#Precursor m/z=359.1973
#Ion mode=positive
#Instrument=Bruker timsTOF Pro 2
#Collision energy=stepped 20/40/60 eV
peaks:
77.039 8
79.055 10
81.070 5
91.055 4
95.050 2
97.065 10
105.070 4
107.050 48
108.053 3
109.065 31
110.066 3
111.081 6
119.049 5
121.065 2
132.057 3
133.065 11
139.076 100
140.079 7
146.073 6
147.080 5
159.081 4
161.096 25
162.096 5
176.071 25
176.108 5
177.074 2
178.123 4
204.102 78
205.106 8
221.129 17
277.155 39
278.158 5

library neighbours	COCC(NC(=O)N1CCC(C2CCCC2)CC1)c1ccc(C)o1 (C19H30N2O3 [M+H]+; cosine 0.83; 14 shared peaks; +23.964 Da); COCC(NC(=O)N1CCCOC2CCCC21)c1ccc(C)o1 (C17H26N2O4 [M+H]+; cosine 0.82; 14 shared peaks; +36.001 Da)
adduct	[M+H]+
formula	C20H26N2O4
rdbe	9
smiles	COCC(NC(=O)N1CCC(c2ccc(O)cc2)CC1)c1ccc(C)o1
